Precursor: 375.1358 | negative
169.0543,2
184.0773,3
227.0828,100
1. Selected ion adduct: [M-H]-
2. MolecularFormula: C22H20N2O4
3. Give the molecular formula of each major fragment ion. 227.0828 C13H11N2O2-
4. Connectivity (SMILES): COc1ccc(-c2cncc(C(=O)NCC(C(=O)O)c3ccccc3)c2)cc1
5. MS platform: Bruker timsTOF Pro 2
6. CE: 20/40/60 eV combined
7. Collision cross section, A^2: 199.3
